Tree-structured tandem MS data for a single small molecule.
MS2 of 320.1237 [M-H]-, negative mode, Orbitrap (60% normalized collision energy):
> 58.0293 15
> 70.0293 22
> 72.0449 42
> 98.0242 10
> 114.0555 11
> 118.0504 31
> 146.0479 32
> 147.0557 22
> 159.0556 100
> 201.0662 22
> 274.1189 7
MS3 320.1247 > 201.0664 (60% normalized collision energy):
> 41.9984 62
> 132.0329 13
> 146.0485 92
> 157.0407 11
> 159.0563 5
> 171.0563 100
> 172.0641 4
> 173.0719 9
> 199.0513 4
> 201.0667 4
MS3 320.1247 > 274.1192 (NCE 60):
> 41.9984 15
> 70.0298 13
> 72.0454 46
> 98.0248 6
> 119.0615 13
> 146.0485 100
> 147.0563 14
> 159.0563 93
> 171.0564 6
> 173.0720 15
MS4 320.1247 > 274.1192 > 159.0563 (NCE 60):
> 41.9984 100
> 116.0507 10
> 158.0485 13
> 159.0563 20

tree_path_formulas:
C15H18N3O5- -(C4H9NO3)-> C11H9N2O2-
C15H18N3O5- -(CH2O2)-> C14H16N3O3- -(C5H9NO2)-> C9H7N2O-
Formula: C15H19N3O5
Smiles: CC(O)(CNC(=O)CCCc1ccc2[nH]c(=O)[nH]c2c1)C(=O)O
